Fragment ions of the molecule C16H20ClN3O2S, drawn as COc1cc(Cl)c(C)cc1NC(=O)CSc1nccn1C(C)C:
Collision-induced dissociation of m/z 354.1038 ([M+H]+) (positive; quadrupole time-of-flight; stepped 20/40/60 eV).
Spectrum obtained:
(183.0595, 100);
(113.0173, 92);
(141.0125, 81);
(354.1046, 41);
(69.0449, 22);
(100.0091, 3);
(99.0014, 3);
(155.0636, 2);
(177.0795, 2);
(71.9904, 2);
(294.0472, 2)
CCS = 190.0
